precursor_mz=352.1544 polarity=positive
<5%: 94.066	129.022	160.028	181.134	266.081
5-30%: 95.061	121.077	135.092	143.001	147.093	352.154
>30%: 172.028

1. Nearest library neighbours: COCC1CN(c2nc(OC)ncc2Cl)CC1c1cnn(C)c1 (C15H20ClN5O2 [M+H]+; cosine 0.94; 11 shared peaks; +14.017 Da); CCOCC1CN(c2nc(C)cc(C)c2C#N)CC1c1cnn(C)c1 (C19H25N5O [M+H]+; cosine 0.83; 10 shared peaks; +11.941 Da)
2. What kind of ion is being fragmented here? [M+H]+
3. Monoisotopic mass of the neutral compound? 351.1462
4. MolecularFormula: C16H22ClN5O2
5. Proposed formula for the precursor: C16H23ClN5O2+
6. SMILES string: CCOCC1CN(c2nc(OC)ncc2Cl)CC1c1cnn(C)c1
7. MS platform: Bruker timsTOF Pro 2
8. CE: 40 eV
9. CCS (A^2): 185.9
